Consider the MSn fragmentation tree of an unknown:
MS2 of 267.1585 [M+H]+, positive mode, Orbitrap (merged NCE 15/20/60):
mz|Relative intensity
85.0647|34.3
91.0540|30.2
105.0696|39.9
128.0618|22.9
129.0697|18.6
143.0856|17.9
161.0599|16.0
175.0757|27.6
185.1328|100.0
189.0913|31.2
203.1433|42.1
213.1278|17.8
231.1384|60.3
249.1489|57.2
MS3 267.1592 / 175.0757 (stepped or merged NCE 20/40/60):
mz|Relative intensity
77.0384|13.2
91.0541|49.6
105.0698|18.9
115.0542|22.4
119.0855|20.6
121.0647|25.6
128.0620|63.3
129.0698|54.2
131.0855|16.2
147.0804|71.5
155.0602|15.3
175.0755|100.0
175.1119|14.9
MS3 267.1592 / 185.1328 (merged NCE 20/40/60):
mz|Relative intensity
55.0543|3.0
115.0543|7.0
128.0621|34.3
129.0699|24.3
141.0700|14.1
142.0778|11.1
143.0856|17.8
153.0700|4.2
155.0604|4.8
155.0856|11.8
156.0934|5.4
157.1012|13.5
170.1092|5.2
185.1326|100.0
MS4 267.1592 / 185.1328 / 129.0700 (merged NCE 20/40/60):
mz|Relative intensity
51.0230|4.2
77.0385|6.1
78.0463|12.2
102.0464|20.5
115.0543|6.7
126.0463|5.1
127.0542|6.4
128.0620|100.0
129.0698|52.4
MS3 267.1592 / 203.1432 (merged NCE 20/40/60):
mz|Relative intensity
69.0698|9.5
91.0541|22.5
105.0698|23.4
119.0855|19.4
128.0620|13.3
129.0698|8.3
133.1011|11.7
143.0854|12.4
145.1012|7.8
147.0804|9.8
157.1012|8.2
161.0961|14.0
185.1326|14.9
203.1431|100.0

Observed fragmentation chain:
C15H23O4+, minus C4H12O2 gives C11H11O2+
C15H23O4+, minus CH6O4 gives C14H17+, minus C4H8 gives C10H9+
C15H23O4+, minus CH4O3 gives C14H19O+
{"formula": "C15H22O4", "smiles": "C=C1C(=O)OC2CC(C)=C(C(C)CCCO)C(O)C12", "name": "britannilactone", "reported_from": "Pentanema britannicum, Inula japonica"}
